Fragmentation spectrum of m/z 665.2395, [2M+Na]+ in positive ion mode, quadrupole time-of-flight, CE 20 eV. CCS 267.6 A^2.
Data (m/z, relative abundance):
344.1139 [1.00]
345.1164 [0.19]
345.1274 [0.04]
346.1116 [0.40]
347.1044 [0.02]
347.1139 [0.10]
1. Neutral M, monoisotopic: 321.1244
2. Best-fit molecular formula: C16H20ClN3O2
